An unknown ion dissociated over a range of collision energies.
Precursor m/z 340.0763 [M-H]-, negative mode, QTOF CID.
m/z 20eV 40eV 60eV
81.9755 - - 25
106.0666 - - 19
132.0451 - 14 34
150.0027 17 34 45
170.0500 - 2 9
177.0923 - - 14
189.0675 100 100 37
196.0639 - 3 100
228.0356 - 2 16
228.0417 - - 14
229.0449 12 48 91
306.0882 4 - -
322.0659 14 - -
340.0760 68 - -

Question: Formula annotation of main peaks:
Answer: 322.0659 C17H12N3O2S-; 229.0449 C12H9N2OS-; 228.0356 C12H8N2OS-; 189.0675 C10H9N2O2-; 150.0027 C7H4NOS-; 132.0451 C8H6NO-; 106.0666 C7H8N-; 81.9755 C3NS-
Question: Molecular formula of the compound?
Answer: C17H15N3O3S
Question: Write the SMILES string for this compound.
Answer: CNC(=O)c1cc(C)ccc1NC(=O)c1csc(-c2ccoc2)n1
